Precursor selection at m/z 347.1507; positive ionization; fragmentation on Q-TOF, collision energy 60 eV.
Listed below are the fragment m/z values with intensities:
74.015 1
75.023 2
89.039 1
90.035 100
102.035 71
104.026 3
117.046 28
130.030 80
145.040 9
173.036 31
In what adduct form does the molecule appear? [M+H]+. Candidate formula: C20H18N4O2. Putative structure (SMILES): CC(C)c1noc(-c2ccccc2C(=O)Nc2ccc(CC#N)cc2)n1.
